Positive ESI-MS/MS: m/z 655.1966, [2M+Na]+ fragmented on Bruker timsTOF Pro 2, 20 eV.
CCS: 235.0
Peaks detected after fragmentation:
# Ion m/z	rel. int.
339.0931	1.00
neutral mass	316.1035
formula	C14H15F3N2O3
